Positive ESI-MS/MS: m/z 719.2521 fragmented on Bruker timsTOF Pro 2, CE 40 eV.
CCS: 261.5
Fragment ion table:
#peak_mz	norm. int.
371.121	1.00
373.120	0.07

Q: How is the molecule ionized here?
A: [2M+Na]+
Q: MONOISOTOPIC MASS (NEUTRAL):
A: 348.1308
Q: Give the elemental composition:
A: C18H21FN2O2S
